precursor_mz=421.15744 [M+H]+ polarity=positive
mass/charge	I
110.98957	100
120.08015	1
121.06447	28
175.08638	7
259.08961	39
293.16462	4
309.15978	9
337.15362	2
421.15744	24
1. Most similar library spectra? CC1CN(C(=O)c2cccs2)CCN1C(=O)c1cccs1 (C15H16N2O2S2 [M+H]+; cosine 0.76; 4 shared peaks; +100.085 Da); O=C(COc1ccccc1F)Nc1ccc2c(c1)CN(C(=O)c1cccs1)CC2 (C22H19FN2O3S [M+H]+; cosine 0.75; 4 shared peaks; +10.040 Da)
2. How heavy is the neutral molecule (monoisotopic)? 420.1508
3. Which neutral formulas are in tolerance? C13H24ClF3N6O4 (+0.5 ppm), C16H20N8O6 (-1.0 ppm), C24H24N2O3S (-1.4 ppm), C12H27F2N6O4PS (-4.4 ppm); 92 CHNOPSFCl formulas within 5 ppm
4. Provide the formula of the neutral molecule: C24H24N2O3S
5. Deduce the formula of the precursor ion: C24H25N2O3S+
6. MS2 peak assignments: 309.15978 C19H21N2O2+; 259.08961 C14H15N2OS+; 175.08638 C10H11N2O+; 121.06447 C8H9O+; 110.98957 C5H3OS+
7. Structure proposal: c1ccc(C(=O)N2CCc3ccc(NC(=O)CCc4ccc(OC)cc4)cc3C2)s1
8. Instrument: Orbitrap ID-X
9. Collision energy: NCE 30%
